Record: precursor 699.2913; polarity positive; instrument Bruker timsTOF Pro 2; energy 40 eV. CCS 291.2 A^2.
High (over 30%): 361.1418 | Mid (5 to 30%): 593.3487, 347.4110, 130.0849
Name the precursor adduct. [2M+Na]+
Q: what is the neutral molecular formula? C14H22N6O2S
